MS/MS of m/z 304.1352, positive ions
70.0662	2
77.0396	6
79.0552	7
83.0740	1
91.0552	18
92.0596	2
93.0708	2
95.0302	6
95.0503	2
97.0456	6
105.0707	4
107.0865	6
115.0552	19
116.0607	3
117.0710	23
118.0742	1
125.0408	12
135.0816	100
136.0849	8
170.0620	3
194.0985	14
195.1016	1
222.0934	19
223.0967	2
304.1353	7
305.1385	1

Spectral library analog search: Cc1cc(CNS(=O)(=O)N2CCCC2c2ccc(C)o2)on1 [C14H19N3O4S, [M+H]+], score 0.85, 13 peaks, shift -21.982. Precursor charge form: [M+H]+. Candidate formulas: C12H22ClN5S (-1.7 ppm), C17H18FNO3 (+2.8 ppm), C11H20F3NO5 (-4.7 ppm); 34 CHNOPSFCl formulas within 10 ppm. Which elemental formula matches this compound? C17H18FNO3. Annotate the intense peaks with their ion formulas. 222.0934 C12H13FNO2+, 194.0985 C11H13FNO+, 170.0620 C8H9FNO2+, 125.0408 C7H6FO+, 97.0456 C6H6F+, 95.0302 C6H4F+. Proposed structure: Cc1ccc(C2CCCN2C(=O)COc2ccccc2F)o1. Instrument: Bruker timsTOF Pro 2. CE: 20/40/60 eV combined.
